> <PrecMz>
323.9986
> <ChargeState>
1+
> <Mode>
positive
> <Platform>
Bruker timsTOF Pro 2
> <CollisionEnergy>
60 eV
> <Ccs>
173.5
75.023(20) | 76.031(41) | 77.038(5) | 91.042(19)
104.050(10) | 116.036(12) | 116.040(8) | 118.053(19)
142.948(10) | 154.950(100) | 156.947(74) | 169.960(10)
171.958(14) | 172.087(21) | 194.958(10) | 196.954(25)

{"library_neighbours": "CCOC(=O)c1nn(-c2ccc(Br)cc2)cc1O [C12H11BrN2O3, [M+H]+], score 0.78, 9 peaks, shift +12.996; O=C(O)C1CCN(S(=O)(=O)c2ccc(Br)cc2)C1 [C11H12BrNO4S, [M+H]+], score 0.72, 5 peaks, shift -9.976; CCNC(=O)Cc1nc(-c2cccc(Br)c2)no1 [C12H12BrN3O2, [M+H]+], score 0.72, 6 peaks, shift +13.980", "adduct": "[M+H]+", "formula": "C12H10BrN3O3", "smiles": "CC1OC(=O)NC1c1nc(-c2ccc(Br)cc2)no1"}
